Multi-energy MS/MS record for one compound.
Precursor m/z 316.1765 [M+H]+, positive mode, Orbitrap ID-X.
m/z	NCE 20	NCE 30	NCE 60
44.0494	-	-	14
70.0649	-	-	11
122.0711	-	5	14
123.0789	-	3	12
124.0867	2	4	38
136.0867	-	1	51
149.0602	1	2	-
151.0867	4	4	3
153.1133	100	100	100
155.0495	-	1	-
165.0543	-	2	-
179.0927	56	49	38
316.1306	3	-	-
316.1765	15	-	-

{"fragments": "179.0927 C8H11N4O+, 153.1133 C7H13N4+, 136.0867 C7H10N3+, 124.0867 C6H10N3+, 123.0789 C6H9N3+, 122.0711 C6H8N3+, 44.0494 C2H6N+", "formula": "C16H21N5O2", "smiles": "COc1ccc(NC(=O)NCc2nccc(N(C)C)n2)c(C)c1"}
